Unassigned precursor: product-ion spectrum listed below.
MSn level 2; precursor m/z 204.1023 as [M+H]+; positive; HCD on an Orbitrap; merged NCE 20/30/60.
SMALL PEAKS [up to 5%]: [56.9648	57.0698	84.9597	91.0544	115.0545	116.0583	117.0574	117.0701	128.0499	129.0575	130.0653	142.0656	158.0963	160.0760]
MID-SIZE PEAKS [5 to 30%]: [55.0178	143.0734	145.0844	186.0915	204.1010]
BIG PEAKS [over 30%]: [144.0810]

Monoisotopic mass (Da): 203.0946
Which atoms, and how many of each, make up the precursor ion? C12H14NO2+
Main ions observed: 186.0915 C12H12NO+; 144.0810 C10H10N+; 143.0734 C10H9N+; 142.0656 C10H8N+; 115.0545 C9H7+; 55.0178 C3H3O+
From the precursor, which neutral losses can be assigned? H2O (water) to 186.0915, C2H4O2 (acetic acid) to 144.0810
Neutral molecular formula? C12H13NO2
IHD? 7
Which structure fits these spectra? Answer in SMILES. Cc1ccc2c(CCC(=O)O)c[nH]c2c1
